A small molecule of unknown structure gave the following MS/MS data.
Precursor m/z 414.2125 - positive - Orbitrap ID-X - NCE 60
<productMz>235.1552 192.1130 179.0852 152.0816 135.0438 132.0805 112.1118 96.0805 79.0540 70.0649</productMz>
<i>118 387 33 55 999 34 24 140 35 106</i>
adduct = [M+H]+
precursor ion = C21H28N5O4+
diagnostic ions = 135.0438 = methylenedioxybenzyl or methoxybenzoyl
formula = C21H27N5O4
groups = amide; tertiary amine; benzene ring; piperidine
smiles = Cn1nc(C2CCN(CC(=O)NCc3ccc4c(c3)OCO4)CC2)n(C2CC2)c1=O
